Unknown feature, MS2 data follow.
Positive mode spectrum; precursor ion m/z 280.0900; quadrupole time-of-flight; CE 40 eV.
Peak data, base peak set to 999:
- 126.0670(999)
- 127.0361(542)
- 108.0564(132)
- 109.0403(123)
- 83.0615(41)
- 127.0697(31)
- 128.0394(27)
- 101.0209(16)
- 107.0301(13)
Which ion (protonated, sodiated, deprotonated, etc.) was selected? [M+H]+
Top-ranked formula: C13H11F2N3O2
Structural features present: amide, benzene ring, pyrimidine, aryl fluoride
SMILES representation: Cc1cc(NC(=O)Cc2ccc(F)c(F)c2)nc(=O)[nH]1
Compound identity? 2-(3,4-difluorophenyl)-N-(6-methyl-2-oxo-1,2-dihydropyrimidin-4-yl)acetamide
